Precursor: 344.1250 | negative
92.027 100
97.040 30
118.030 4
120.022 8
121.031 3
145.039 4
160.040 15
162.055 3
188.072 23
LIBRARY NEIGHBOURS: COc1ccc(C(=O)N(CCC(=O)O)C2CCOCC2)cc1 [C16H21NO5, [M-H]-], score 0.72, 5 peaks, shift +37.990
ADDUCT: [M-H]-
FORMULA: C17H19N3O5
FRAGMENTS: 188.072 C11H10NO2-; 160.040 C9H6NO2-; 145.039 C8H5N2O-; 118.030 C7H4NO-; 97.040 C4H5N2O-
GROUPS: carboxylic acid, amide, benzene ring, pyrrolidine
SMILES: CCc1nc(COc2ccc(C(=O)N3CCCC3C(=O)O)cc2)no1
INSTRUMENT: Bruker timsTOF Pro 2
COLLISION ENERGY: 60 eV
CCS: 176.7
